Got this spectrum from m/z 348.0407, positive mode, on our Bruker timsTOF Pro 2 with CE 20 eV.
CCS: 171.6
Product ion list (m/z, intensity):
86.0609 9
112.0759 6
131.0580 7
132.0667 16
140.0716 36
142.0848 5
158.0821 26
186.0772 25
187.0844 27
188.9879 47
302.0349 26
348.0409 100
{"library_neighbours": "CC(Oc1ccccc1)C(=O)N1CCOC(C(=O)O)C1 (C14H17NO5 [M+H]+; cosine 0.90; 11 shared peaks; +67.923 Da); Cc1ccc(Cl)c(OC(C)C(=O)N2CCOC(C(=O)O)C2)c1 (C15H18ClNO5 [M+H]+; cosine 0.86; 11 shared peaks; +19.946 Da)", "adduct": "[M+H]+", "candidate_formulas": "C14H5N9OS (-1.0 ppm), C16H8F3N3OS (-1.7 ppm), C14H15Cl2NO5 (+2.0 ppm), C19H4F3N3O (+8.0 ppm); 112 CHNOPSFCl formulas within 10 ppm", "formula": "C14H15Cl2NO5", "fragments": "188.9879 C8H7Cl2O+; 187.0844 C8H13NO4+; 140.0716 C7H10NO2+", "smiles": "CC(Oc1cccc(Cl)c1Cl)C(=O)N1CCOC(C(=O)O)C1"}
